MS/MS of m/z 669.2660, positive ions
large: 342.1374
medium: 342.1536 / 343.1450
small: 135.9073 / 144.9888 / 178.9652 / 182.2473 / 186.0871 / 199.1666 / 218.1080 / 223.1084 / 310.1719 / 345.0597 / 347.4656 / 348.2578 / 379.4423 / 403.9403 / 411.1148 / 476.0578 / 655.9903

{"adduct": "[2M+Na]+", "neutral_mass": "323.1382", "formula": "C17H17N5O2", "precursor_ion": "C34H34N10NaO4+", "groups": "amide; methoxy; benzene ring", "smiles": "COc1ccc(NC(=O)c2cccc(C)c2)cc1-n1nnnc1C", "instrument": "Bruker timsTOF Pro 2", "collision_energy": "20/40/60 eV combined", "ccs": "227.4"}
